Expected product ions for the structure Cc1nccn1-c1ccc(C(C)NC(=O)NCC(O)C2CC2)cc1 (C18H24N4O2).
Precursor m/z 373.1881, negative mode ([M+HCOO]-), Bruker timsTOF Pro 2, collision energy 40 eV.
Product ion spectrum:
98.0610   18
100.0767   11
126.0557   51
157.0767   100
211.0730   2
225.1152   3
226.0997   11
327.1826   2
